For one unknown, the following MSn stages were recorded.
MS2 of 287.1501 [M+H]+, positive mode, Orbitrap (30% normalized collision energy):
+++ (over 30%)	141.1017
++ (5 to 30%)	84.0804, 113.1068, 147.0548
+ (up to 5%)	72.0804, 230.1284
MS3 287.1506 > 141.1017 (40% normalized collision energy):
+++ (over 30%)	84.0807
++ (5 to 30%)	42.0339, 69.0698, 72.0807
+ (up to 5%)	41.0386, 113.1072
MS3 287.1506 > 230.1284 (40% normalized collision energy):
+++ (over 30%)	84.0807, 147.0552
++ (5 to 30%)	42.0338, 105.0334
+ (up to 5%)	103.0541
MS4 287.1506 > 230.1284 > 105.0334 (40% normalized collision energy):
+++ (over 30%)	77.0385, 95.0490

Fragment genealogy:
C15H19N4O2+ -(C8H6N2O)-> C7H13N2O+
C15H19N4O2+ -(C2H3NO)-> C13H16N3O+
Elemental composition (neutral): C15H18N4O2. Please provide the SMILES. CC1(C)CNC(=O)C1NCc1nnc(-c2ccccc2)o1. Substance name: 4,4-dimethyl-3-{[(5-phenyl-1,3,4-oxadiazol-2-yl)methyl]amino}pyrrolidin-2-one.
